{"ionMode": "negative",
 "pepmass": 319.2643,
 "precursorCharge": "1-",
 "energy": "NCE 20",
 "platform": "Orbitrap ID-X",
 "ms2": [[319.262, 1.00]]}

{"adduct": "[M-H]-", "candidate_formulas": "C21H36O2 (+0.1 ppm), C14H36N6S (-2.0 ppm), C16H37ClN4 (+2.8 ppm), C18H37FO3 (-3.4 ppm), C14H33FN6O (+5.0 ppm)", "formula": "C21H36O2", "precursor_ion": "C21H35O2-"}
